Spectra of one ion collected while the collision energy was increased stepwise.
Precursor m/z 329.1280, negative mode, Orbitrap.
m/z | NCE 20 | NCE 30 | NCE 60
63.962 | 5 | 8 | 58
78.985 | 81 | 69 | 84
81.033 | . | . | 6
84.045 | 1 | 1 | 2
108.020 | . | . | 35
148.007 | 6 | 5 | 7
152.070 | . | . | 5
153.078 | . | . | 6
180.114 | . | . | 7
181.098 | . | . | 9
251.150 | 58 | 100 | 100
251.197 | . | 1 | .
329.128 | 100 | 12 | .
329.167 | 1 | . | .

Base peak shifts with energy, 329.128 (C13H21N4O4S-) first, then 251.150 (C12H19N4O2-) at the top of the ramp.
Q: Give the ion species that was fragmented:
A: [M-H]-
Q: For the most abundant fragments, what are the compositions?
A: 251.150 C12H19N4O2-; 108.020 C4H2N3O-; 78.985 CH3O2S-; 63.962 O2S-
Q: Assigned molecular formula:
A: C13H22N4O4S
Q: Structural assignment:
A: CN(CC(=O)Nc1cnn(CC2CCOCC2)c1)S(C)(=O)=O
